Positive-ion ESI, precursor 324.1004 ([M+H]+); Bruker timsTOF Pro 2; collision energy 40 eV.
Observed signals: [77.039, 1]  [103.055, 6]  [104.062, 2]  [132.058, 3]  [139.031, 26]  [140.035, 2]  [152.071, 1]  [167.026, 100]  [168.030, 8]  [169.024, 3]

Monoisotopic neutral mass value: 323.0924. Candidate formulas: C9H18ClN7O2S (0.0 ppm), C12H19FNO6P (-0.9 ppm), C16H18ClNO4 (+2.1 ppm), C10H19ClN5O3P (+5.3 ppm); 62 CHNOPSFCl formulas within 10 ppm. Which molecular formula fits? C16H18ClNO4. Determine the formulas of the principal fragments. 167.026 C9H8ClO+; 139.031 C8H8Cl+; 103.055 C8H7+. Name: rac-(1R,3S)-3-{[(5-chloro-2,3-dihydro-1-benzofuran-7-yl)methyl]carbamoyl}cyclopentane-1-carboxylic acid. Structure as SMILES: O=C(O)C1CCC(C(=O)NCc2cc(Cl)cc3c2OCC3)C1.
